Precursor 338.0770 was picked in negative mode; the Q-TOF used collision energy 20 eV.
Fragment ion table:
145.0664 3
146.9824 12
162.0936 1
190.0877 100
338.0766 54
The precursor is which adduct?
[M-H]-
Molecule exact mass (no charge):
339.0838
Parent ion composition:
C17H15ClF2NO2-
Assign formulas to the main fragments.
190.0877 C11H12NO2-; 146.9824 C6H2ClF2-
What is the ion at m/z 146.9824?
C6H2ClF2-
Assign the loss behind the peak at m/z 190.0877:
C6H3ClF2
Top-ranked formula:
C17H16ClF2NO2
Index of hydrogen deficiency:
9
What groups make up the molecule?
amide, alcohol, benzene ring, aryl fluoride, aryl chloride
Resolved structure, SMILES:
O=C(NCC(O)CCc1ccccc1)c1cc(F)c(F)cc1Cl
Putative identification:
2-chloro-4,5-difluoro-N-(2-hydroxy-4-phenylbutyl)benzamide
